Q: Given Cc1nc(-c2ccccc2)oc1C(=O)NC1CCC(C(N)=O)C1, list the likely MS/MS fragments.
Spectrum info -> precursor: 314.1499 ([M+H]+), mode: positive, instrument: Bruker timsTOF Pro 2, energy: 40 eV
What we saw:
Mz 130.066 Int 100
Mz 158.061 Int 54
Mz 160.076 Int 29
Mz 186.055 Int 22
Mz 104.050 Int 11
Mz 203.082 Int 6
Mz 91.055 Int 3
Mz 105.034 Int 2
CCS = 174.9
